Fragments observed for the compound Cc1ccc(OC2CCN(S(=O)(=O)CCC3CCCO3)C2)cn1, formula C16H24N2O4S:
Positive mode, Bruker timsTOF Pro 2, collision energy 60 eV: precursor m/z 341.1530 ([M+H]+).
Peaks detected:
strong (>30%): 110.0608 [C6H8NO+]
medium (5-30%): 94.0293 [C5H4NO+] 82.0654 [C5H8N+] 81.0702 [C6H9+] 79.0544 [C6H7+]
weak (<5%): 92.0498 [C6H6N+] 80.0496 [C5H6N+] 67.0420 [C4H5N+]
